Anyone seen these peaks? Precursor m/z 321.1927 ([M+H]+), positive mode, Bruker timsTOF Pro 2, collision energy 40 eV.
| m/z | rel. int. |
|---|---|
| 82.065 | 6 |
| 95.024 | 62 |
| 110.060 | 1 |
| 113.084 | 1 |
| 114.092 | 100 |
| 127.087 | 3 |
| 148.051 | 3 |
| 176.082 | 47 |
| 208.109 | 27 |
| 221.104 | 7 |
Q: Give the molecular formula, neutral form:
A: C16H24N4O3
Q: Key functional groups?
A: amide; methoxy; pyrrolidine; pyrazole
Q: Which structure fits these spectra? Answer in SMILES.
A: COCC1(C(N)=O)CCCN1C(=O)c1ccnn1C1CCCC1
